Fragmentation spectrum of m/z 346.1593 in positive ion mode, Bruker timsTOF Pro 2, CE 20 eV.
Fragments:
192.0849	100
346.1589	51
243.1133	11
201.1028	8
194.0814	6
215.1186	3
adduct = [M+H]+
neutral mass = 345.1511
precursor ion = C18H24N3O2S+
formula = C18H23N3O2S
groups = amide, tertiary amine, thioether, benzene ring
smiles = Cc1cc(CN(C)C(=O)C(c2ccccc2)N2CCSCC2)no1
